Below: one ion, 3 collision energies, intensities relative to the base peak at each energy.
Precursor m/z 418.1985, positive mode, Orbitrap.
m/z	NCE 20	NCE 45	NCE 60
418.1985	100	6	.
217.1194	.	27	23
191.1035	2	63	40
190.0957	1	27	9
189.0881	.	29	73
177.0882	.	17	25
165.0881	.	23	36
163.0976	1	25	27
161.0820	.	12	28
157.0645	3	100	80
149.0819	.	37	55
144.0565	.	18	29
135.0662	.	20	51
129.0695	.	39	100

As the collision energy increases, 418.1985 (C22H24N7O2+) gives way to 129.0695 (C10H9+) as the dominant ion.
adduct: [M+H]+
fragments: 217.1194 C10H13N6+; 191.1035 C8H11N6+; 190.0957 C8H10N6+; 189.0881 C8H9N6+; 177.0882 C7H9N6+; 165.0881 C6H9N6+; 157.0645 C11H9O+; 129.0695 C10H9+
formula: C22H23N7O2
smiles: c1cc(OCC(=O)N2CCN(c3ncnc4c3nnn4CC)CC2)cc2ccccc12
